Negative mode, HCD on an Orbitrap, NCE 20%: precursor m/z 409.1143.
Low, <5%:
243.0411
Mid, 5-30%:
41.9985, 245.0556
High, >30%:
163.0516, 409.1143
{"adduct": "[M-H]-", "neutral_mass": "410.1213", "formula": "C21H19FN4O2S", "rdbe": "14", "groups": "amide; benzene ring; pyridine; thiophene; pyrazole; aryl fluoride", "smiles": "Cc1nn(Cc2ccc(F)cc2)c2sc(C(=O)NCCc3ccc(=O)[nH]c3)cc12"}
